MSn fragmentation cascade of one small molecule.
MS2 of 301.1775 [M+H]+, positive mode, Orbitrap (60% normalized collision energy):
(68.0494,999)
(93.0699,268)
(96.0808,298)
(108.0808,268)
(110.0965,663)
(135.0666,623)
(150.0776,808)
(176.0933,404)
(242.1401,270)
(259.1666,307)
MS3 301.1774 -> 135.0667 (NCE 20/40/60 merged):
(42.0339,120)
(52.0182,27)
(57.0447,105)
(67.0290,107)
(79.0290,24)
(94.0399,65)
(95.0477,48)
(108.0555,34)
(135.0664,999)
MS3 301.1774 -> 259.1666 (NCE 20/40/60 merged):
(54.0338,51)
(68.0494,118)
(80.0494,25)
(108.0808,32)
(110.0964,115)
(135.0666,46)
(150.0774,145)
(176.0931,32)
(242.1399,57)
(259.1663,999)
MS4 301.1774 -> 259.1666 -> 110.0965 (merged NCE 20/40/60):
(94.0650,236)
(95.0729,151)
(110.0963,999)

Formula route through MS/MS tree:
C15H21N6O+ -(C9H14N2O)-> C6H7N4+
C15H21N6O+ -(C2H2O)-> C13H19N6+ -(C6H7N5)-> C7H12N+
formula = C15H20N6O
smiles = CC(=O)N1CC2CC(C)N(c3ccc4nnc(C)n4n3)C2C1
